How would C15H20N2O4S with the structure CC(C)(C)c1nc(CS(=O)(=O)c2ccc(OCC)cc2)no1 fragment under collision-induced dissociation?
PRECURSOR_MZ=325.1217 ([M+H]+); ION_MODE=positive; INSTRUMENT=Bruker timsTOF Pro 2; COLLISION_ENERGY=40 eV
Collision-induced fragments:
strong (>30%): 94.0420 141.0015
medium (5-30%): 107.0497 122.0609 122.0734 132.0454 140.0954 148.0643 149.0722 169.0334 177.1032
weak (<5%): 139.0873
